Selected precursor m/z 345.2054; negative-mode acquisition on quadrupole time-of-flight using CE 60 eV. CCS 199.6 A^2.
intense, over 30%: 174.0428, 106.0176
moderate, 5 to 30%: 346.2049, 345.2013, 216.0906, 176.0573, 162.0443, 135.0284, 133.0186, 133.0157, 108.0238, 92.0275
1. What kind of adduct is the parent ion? [M-H]-
2. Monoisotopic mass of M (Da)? 346.2117
3. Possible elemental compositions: C19H29F3O2 (+2.1 ppm), C17H26N6O2 (+2.8 ppm), C22H28F2O (+5.4 ppm), C16H30N2O6 (+6.6 ppm); 28 CHNOPSFCl formulas within 10 ppm
4. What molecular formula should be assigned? C17H26N6O2
5. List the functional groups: tertiary amine, piperidine, morpholine, pyrazole, pyrimidine
6. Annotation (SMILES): CC1CN(CC2CCN(c3nc(=O)c4cn[nH]c4[nH]3)CC2)CC(C)O1
